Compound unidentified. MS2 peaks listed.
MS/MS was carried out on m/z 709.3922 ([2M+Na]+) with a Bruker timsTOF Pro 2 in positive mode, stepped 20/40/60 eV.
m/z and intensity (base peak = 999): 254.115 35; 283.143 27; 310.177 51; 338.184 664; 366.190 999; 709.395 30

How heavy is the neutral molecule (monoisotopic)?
343.2008
Formula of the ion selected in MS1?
C36H50N10NaO4+
Propose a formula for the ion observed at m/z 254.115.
C14H17NNaO2+
From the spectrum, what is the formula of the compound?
C18H25N5O2
Can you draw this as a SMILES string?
CCc1nnnn1CC(=O)N1CCCCCC1c1ccc(OC)cc1
